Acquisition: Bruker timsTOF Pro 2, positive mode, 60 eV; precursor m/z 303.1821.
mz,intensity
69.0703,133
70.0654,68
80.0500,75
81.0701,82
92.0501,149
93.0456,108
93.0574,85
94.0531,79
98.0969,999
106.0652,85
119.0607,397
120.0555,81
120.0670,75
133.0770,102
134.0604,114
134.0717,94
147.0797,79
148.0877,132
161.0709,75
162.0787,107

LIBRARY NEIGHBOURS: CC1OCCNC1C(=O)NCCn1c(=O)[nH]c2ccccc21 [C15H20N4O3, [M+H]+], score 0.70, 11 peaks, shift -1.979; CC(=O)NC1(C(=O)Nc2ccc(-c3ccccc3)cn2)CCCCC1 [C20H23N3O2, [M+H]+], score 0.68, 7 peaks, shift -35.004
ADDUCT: [M+H]+
FORMULA: C16H22N4O2
PRECURSOR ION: C16H23N4O2+
FRAGMENTS: 162.0787 C9H10N2O+, 148.0877 C8H10N3+, 134.0717 C7H8N3+, 133.0770 C8H9N2+, 119.0607 C7H7N2+, 98.0969 C6H12N+, 92.0501 C6H6N+, 69.0703 C5H9+
GROUPS: amide, tertiary amine, furan, pyrazole
SMILES: Cc1ccc(-c2n[nH]c(NC(=O)CN3CC(C)(C)C3)c2C)o1
